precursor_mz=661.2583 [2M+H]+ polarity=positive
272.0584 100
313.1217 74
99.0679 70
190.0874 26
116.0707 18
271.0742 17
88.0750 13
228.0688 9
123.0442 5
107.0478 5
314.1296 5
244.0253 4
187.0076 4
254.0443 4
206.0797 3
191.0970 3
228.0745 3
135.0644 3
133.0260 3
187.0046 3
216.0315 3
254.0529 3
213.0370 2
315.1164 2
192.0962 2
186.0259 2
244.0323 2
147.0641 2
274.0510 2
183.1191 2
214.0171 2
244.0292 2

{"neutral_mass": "330.1249", "formula": "C14H22N2O5S", "rdbe": "5", "smiles": "OCCCNC(=O)COc1ccc(S(=O)(=O)NC(C)C)cc1", "instrument": "Bruker timsTOF Pro 2", "collision_energy": "60 eV", "ccs": "237.8"}
